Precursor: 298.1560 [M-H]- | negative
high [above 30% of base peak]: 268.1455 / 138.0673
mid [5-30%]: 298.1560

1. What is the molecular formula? C17H21N3O2
2. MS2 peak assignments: 268.1455 C16H18N3O-; 138.0673 C6H8N3O-
3. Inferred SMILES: Cc1[nH]nc(C(=O)N2CCC(CO)(c3ccccc3)C2)c1C
4. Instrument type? Bruker timsTOF Pro 2
5. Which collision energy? 20 eV
6. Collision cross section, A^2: 175.7
